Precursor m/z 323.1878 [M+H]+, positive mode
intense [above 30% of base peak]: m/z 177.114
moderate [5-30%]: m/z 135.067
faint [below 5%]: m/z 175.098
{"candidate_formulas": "C9H23FN10S (-2.1 ppm), C19H22N4O (+3.6 ppm), C15H27FO6 (+4.2 ppm), C15H28ClFN2O2 (-5.6 ppm), C17H32Cl2O (-7.8 ppm); 23 CHNOPSFCl formulas within 10 ppm", "formula": "C19H22N4O", "fragments": "177.114 C9H13N4+, 135.067 C6H7N4+", "smiles": "Oc1ccc(C2=CCN(c3cc(N4CCCC4)ncn3)CC2)cc1", "name": "4-{1-[6-(pyrrolidin-1-yl)pyrimidin-4-yl]-1,2,3,6-tetrahydropyridin-4-yl}phenol", "instrument": "Bruker timsTOF Pro 2", "collision_energy": "40 eV", "ccs": "187.7"}
